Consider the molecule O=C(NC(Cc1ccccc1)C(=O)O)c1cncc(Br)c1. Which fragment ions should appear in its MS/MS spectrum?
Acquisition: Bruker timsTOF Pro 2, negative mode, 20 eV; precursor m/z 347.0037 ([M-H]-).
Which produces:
**ABUNDANT, > 30 %** 347.0035	303.0139	223.0884	155.9456
**LESS ABUNDANT, 5–30 %** 78.9194
Collision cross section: 172.2
